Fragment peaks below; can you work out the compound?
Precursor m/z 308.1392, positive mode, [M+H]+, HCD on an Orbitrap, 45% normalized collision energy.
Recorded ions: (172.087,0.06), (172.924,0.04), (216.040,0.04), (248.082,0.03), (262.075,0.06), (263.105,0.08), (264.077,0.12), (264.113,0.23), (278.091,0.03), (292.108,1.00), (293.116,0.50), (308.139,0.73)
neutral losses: CH3 (a methyl radical) to 293.116
formula: C18H17N3O2
smiles: Cc1cc(NNC(=O)OCc2ccccc2)c2ccccc2n1
